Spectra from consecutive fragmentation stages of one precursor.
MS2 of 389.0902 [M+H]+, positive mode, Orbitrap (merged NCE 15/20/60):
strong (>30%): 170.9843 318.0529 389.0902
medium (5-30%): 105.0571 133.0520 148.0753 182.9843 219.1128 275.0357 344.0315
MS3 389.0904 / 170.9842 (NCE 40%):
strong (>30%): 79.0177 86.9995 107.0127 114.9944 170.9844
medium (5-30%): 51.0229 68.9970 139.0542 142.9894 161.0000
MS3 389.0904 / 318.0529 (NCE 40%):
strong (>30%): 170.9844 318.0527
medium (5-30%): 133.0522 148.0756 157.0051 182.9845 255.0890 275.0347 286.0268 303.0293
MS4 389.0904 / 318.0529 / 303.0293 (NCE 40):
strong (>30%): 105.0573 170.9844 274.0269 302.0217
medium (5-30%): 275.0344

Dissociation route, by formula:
C19H18ClN2O5+, minus C3H5NO gives C16H13ClNO4+, minus CH3 gives C15H10ClNO4+
1. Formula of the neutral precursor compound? C19H17ClN2O5
2. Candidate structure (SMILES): CCNC(=O)c1noc(-c2cc(Cl)c(O)cc2O)c1-c1ccc(OC)cc1
